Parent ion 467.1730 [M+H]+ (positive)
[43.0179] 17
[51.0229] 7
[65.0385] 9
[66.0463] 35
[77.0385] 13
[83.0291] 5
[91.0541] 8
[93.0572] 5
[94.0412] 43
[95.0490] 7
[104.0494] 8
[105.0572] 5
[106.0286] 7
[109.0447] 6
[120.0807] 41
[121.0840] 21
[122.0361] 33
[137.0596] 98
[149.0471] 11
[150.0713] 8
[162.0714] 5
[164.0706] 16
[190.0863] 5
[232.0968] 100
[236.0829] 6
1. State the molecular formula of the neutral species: C24H23FN4O5
2. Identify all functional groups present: ester; methoxy; benzene ring; aryl fluoride
3. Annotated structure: COc1cccc(-c2nc(COC(=O)c3nnn(-c4ccc(C)c(F)c4)c3C)c(C)o2)c1OC
4. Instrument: Orbitrap ID-X, MSn scans merged into one pseudo-MS2
5. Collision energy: stepped or merged NCE 20/30/40/60
